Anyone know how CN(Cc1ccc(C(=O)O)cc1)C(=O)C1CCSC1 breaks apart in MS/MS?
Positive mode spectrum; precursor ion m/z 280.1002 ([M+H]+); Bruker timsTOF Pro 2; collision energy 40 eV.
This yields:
30-100%: 135.0449 107.0499 87.0266
5-30%: 77.0387 105.0337
0-5%: 85.0107 148.0766 89.0224
CCS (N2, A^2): 165.7
